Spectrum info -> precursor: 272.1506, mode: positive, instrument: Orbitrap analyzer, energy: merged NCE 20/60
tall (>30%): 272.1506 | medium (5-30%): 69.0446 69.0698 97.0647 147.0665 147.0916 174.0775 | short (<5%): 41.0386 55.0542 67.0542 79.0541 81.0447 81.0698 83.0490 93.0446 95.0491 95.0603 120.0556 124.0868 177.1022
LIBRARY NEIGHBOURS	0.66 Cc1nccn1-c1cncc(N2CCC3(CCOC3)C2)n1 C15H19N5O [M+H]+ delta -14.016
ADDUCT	[M+H]+
NEUTRAL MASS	271.1433
FORMULA	C14H17N5O
PRECURSOR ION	C14H18N5O+
FRAGMENTS	174.0775 C8H8N5+; 97.0647 C6H9O+; 69.0446 C3H5N2+
RDBE	9
SMILES	c1cn(-c2cc(N3CCC4(CCOC4)C3)ncn2)cn1
